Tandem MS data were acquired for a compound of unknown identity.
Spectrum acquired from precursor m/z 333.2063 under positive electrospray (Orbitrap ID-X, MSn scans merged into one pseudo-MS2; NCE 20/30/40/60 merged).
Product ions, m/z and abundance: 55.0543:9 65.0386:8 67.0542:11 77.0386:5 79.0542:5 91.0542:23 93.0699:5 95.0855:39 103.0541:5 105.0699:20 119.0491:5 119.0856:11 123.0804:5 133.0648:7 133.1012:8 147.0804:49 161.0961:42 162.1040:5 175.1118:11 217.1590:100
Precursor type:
[M+H]+
neutral_monoisotopic_mass:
332.1988
What's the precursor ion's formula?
C20H29O4+
Which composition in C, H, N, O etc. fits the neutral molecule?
C20H28O4
Which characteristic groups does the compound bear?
ester, ketone, alcohol
Structure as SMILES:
OCC=C(C)C(=O)OC1CCC2=CC(=O)C(=C(C)C)CC2(C)C1C
